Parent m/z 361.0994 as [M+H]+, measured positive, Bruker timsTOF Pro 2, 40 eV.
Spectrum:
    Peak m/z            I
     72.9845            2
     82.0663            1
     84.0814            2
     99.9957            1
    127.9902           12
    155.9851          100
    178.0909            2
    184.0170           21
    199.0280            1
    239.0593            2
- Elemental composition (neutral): C15H21ClN2O4S
- Report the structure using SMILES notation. CCOc1ncc(C(=O)N2CCC(S(=O)(=O)CC)CC2)cc1Cl
- Any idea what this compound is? 3-chloro-5-[4-(ethanesulfonyl)piperidine-1-carbonyl]-2-ethoxypyridine
